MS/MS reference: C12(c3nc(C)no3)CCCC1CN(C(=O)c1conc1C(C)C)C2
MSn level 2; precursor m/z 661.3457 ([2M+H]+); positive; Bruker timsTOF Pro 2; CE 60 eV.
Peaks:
strong (>30%): 96.0084 [C4H2NO2+] 138.0553 [C7H8NO2+] 194.1298 [C10H16N3O+] 331.1785 [C17H23N4O3+]
medium (5-30%): 68.0137 [C3H2NO+] 192.1114 [C10H14N3O+]
